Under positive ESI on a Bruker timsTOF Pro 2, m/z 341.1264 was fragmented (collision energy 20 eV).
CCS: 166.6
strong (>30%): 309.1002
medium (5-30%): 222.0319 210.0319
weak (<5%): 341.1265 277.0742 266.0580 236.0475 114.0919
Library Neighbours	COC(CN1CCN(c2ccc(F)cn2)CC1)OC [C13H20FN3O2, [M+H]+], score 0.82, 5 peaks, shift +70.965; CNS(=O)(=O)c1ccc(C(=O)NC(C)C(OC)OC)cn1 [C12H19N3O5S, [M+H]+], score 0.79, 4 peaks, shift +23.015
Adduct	[M+H]+
Formula	C12H19F3N4O2S
Fragments	309.1002 C11H16F3N4OS+, 222.0319 C7H7F3N3S+, 210.0319 C6H7F3N3S+
Smiles	n1nc(C(F)(F)F)sc1N1CCCN(CC(OC)OC)CC1
